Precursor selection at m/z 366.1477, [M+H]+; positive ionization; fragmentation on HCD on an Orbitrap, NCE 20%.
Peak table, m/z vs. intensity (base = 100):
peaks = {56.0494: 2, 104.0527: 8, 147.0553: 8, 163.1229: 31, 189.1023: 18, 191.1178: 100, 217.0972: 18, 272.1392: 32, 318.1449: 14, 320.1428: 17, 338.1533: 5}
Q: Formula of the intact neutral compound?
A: C17H23N3O4S
Q: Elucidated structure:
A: CSCCC(NC(=O)N1c2ccccc2NC(=O)C1C(C)C)C(=O)O
